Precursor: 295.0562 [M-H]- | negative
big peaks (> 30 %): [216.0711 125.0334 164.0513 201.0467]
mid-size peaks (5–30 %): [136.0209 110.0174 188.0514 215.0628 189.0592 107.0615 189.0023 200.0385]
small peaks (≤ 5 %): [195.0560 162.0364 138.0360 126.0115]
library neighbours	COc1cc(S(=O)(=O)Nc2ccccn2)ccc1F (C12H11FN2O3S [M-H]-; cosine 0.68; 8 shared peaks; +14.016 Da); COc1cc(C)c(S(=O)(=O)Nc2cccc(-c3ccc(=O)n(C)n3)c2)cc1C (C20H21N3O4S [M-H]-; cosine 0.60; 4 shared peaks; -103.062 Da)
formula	C13H13FN2O3S
groups	methoxy; sulfonamide; benzene ring; pyridine; aryl fluoride
smiles	c1(F)ccc(S(=O)(=O)Nc2ncccc2C)cc1OC
name	4-fluoro-3-methoxy-N-(3-methylpyridin-2-yl)benzene-1-sulfonamide
instrument	Bruker timsTOF Pro 2
collision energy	40 eV
ccs	164.8
